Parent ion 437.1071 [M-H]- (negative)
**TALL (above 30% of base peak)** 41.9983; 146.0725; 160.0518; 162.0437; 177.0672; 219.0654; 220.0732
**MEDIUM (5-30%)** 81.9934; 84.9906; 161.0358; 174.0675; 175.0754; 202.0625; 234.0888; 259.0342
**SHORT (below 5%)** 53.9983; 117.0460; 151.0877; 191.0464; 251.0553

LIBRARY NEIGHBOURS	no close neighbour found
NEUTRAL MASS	438.1151
CANDIDATE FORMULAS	C19H17F3N4O5 (-1.7 ppm), C17H17ClF2N8O2 (+2.9 ppm), C16H25F2N4O2PS2 (+4.4 ppm); 150 CHNOPSFCl formulas within 5 ppm
FORMULA	C19H17F3N4O5
PRECURSOR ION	C19H16F3N4O5-
SMILES	n1(C)c(=O)n(CC(=O)Nc2ccc(OC(F)(F)F)cc2)c(=O)c2c(OC)c(C)cnc21
INSTRUMENT	Orbitrap ID-X
COLLISION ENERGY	NCE 60%
